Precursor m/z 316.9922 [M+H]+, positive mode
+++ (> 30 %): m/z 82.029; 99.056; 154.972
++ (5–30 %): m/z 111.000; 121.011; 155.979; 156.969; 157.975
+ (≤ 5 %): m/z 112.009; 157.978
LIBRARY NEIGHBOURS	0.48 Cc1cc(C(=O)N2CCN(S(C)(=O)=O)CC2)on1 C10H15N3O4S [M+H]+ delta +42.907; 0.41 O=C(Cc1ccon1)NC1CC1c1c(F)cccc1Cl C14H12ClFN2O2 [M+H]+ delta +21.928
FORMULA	C12H10Cl2N2O2S
FRAGMENTS	154.972 C7H4ClS+, 99.056 C4H7N2O+, 82.029 C4H4NO+
SMILES	Cc1cc(NC(=O)CSc2c(Cl)cccc2Cl)on1
INSTRUMENT	Bruker timsTOF Pro 2
COLLISION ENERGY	60 eV
CCS	166.2
